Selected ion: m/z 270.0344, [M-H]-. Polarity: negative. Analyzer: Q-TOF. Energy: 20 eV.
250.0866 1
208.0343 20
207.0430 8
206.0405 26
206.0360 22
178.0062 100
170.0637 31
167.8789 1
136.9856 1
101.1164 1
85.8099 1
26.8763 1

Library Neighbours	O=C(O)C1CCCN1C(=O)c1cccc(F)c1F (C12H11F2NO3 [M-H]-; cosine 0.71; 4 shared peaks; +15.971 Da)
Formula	C12H11ClFNO3
Fragments	206.0360 C11H9ClNO-; 178.0062 C9H5ClNO-
Name	(2R)-1-(5-chloro-2-fluorobenzoyl)pyrrolidine-2-carboxylic acid
Smiles	O=C(O)C1CCCN1C(=O)c1cc(Cl)ccc1F
